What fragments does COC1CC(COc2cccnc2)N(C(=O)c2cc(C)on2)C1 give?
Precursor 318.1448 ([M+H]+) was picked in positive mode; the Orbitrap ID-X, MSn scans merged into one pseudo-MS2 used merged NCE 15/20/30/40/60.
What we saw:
223.1078 100 C11H15N2O3+
128.0340 39
110.0235 4 C5H4NO2+
108.0443 11 C6H6NO+
82.0649 4 C5H8N+
80.0493 4 C5H6N+
53.0385 3 C4H5+
43.0178 14 C2H3O+
